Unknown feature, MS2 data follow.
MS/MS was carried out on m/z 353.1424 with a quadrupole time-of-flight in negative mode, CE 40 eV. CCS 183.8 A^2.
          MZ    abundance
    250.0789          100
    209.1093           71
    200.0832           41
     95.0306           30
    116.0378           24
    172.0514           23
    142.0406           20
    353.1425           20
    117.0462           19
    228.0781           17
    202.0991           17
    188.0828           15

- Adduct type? [M-H]-
- MolecularFormula: C19H19FN4O2
- Structure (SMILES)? CCN(CC(=O)NCc1ccc(F)cc1)C(=O)c1ccc2[nH]cnc2c1
